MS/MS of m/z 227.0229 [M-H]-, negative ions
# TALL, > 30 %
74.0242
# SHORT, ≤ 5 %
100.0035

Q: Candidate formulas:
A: C9H9ClN2O3 (0.0 ppm), C8H9N2O4P (+0.8 ppm), C7H5FN4O4 (+3.0 ppm), C10H4F4N2 (-3.9 ppm), C5H7F3N4OS (+4.0 ppm); 9 CHNOPSFCl formulas within 5 ppm
Q: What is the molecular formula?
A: C9H9ClN2O3
Q: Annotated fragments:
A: 100.0035 C3H2NO3-, 74.0242 C2H4NO2-
Q: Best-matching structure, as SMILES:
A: O=C(O)CNC(=O)Nc1cccc(Cl)c1
Q: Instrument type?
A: Orbitrap ID-X, MSn scans merged into one pseudo-MS2
Q: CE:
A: stepped or merged NCE 15/20/40/60
